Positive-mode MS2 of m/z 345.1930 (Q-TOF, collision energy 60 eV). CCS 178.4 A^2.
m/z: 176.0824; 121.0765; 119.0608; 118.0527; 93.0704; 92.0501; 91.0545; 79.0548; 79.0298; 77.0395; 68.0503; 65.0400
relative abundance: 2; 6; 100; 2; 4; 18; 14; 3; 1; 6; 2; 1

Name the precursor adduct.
[M+H]+
Give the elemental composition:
C18H24N4O3
Annotation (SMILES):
NC(=O)C1CCC(C2CCN(C(=O)c3ccnc(C4CC4)n3)CC2)O1
